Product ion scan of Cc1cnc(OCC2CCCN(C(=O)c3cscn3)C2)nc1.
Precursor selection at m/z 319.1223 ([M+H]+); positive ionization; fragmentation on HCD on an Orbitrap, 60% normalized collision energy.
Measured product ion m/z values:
79.0538 3 C6H7+
81.0694 11 C6H9+
111.9847 30 C4H2NOS+
129.0113 2 C4H5N2OS+
129.9953 100
141.0113 8 C5H5N2OS+
155.0269 13 C6H7N2OS+
180.0475 3 C9H10NOS+
209.0742 6 C10H13N2OS+
